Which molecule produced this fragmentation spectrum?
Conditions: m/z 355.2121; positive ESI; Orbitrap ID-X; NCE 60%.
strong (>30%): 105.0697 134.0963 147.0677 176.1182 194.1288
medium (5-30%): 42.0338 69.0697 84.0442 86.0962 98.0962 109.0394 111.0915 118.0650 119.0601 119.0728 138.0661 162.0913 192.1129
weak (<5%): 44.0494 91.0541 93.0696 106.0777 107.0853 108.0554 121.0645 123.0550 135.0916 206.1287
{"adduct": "[M+H]+", "formula": "C20H26N4O2", "smiles": "Cc1cccc(N(C)C(=O)Cn2c(N3CCCCC3)nc(C)cc2=O)c1", "name": "N-METHYL-2-[4-METHYL-6-OXO-2-(PIPERIDIN-1-YL)-1,6-DIHYDROPYRIMIDIN-1-YL]-N-(3-METHYLPHENYL)ACETAMIDE"}
